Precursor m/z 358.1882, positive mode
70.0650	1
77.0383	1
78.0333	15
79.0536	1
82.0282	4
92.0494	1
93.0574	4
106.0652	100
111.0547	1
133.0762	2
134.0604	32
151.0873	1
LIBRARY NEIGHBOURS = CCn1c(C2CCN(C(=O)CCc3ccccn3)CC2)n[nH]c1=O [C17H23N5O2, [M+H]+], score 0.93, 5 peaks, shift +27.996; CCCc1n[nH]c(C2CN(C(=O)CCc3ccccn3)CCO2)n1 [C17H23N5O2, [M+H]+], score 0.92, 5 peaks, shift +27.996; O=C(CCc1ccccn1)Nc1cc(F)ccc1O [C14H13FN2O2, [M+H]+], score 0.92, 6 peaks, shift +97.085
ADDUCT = [M+H]+
CANDIDATE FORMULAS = C18H23N5O3 (+2.3 ppm), C18H23F4N3 (-5.3 ppm), C11H28N5O6P (+9.0 ppm); 44 CHNOPSFCl formulas within 10 ppm
FORMULA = C18H23N5O3
GROUPS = amide; pyridine; pyrrolidine; pyrimidine
SMILES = Cn1c(N2CCC(NC(=O)CCc3ccccn3)C2)cc(=O)n(C)c1=O
INSTRUMENT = Bruker timsTOF Pro 2
COLLISION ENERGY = 60 eV
CCS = 180.0
